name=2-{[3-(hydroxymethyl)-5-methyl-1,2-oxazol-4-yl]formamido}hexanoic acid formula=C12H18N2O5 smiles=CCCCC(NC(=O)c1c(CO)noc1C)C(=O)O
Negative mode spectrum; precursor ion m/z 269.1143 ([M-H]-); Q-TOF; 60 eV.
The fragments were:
m/z (Th) | 65.999 | 80.050 | 82.030 | 82.066 | 113.060 | 130.086
RelativeIntensity | 3.7 | 10.0 | 100.0 | 9.2 | 2.5 | 10.5
ion | C3NO- | C5H6N- | C4H4NO- | C5H8N- | C6H9O2- | C6H12NO2-
